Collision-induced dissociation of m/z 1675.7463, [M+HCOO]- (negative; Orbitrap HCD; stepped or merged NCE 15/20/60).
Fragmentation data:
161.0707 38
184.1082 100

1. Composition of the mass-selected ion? C83H104ClN18O18-
2. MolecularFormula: C82H103ClN18O16
3. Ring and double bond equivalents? 40
4. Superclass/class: Polypeptides
5. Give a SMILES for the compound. CC(=O)NC(Cc1ccc2ccccc2c1)C(=O)NC(Cc1ccc(Cl)cc1)C(=O)NC(Cc1cccnc1)C(=O)NC(CO)C(=O)NC(Cc1ccc(NC(=O)C2CC(=O)NC(=O)N2)cc1)C(=O)NC(Cc1ccc(NC(N)=O)cc1)C(=O)NC(CC(C)C)C(=O)NC(CCCCNC(C)C)C(=O)N1CCCC1C(=O)NC(C)C(N)=O
6. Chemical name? Degarelix
